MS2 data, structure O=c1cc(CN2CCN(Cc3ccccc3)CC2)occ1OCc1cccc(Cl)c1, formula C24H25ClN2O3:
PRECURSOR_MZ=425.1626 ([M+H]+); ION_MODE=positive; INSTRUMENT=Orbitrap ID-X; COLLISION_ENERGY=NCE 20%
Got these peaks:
91.054 9 (C7H7+)
125.015 10 (C7H6Cl+)
173.106 2 (C11H13N2+)
174.115 16 (C11H14N2+)
299.139 12 (C17H19N2O3+)
300.146 9 (C17H20N2O3+)
333.100 4 (C17H18ClN2O3+)
334.108 4 (C17H19ClN2O3+)
425.162 100 (C24H26ClN2O3+)
